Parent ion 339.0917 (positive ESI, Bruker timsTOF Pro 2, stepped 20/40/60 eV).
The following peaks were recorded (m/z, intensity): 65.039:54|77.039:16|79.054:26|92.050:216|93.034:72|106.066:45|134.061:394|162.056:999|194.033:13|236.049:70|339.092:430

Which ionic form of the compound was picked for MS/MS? [M+H]+. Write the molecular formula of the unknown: C17H14N4O2S. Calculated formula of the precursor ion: C17H15N4O2S+. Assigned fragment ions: 162.056 C9H8NO2+, 134.061 C8H8NO+, 106.066 C7H8N+, 92.050 C6H6N+. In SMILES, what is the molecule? CC(=O)Nc1cccc(C(=O)Nc2nc(-c3ccccc3)ns2)c1. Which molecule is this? 3-acetamido-N-(3-phenyl-1,2,4-thiadiazol-5-yl)benzamide.
